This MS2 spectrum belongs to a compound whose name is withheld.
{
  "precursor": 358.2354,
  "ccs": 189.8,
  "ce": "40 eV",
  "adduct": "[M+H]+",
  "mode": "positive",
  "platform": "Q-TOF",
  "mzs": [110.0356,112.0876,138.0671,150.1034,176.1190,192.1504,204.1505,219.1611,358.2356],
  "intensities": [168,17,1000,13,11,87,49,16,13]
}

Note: [M+H]+ assumed; M = 358.2354 - 1.0073 = 357.2281 Da.
The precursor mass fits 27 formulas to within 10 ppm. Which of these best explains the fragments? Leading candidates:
C18H27N7O +1.2 ppm, 100%
C15H28FN7O2 -2.0 ppm, 100%
C22H31NO3 -6.4 ppm, 100%
On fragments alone C18H27N7O and C22H31NO3 are a draw. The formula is C18H27N7O (+1.2 ppm, RDBE 9).
Given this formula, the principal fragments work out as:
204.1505 C12H18N3+, loss of C6H10N4O
192.1504 C11H18N3+, loss of C7H10N4O
138.0671 C6H8N3O+, loss of C12H20N4
110.0356 C4H4N3O+, loss of C14H24N4
Candidate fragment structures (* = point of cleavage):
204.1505 *CC(c1nc(C(C)C)n[nH]1)C(C*)C1CC1
138.0671 *C(=O)c1nn(CC)nc1C
110.0356 *C(=O)c1nn(*)nc1C
Hence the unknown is CCn1nc(C)c(C(=O)N2CC(c3nc(C(C)C)n[nH]3)C(C3CC3)C2)n1, corresponding to C18H27N7O.
Note: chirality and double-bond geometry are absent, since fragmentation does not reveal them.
